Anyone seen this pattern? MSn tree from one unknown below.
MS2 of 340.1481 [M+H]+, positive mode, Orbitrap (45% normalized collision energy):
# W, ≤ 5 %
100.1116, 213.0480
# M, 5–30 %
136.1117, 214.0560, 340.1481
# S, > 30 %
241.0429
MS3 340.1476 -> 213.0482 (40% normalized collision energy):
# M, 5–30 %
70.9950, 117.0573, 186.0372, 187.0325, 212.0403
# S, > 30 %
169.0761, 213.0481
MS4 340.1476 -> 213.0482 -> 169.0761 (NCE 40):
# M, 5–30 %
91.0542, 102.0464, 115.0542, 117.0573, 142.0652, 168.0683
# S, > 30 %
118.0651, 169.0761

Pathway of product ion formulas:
C19H22N3OS+ -(C7H13NO)-> C12H9N2S+ -(CS)-> C11H9N2+
Formula	C19H21N3OS
Smiles	CC1CCN(C(=O)Cc2csc3nc(-c4ccccc4)cn23)CC1
